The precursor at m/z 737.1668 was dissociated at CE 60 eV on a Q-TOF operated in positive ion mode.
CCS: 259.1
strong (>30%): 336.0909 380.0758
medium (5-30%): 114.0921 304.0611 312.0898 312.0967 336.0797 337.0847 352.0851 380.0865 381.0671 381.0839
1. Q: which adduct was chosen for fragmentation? [2M+Na]+
2. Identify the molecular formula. C15H19NO7S
3. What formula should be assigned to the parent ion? C30H38N2NaO14S2+
4. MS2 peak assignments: 312.0898 C14H18NO5S+, 304.0611 C13H15NNaO4S+, 114.0921 C6H12NO+
5. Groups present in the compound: carboxylic acid; methoxy; sulfonamide; benzene ring; pyrrolidine
6. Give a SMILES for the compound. C1CCN(S(=O)(=O)c2cccc3c2OCCO3)C1(COC)C(=O)O
